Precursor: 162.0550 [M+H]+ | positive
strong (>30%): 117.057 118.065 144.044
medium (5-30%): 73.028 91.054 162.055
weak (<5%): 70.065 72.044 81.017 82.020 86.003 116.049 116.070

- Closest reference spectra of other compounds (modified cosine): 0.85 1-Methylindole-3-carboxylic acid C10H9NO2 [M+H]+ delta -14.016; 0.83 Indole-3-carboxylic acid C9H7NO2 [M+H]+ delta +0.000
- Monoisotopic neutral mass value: 161.0477
- State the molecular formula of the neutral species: C9H7NO2
- Losses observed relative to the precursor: H2O (water) to 144.044, CO2 (carbon dioxide) to 118.065
- Assigned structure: O=C(O)c1ccn2ccccc12
- What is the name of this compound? Indolizine-1-carboxylic acid
- Instrument: Orbitrap ID-X
- Energy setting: 30% (normalized)
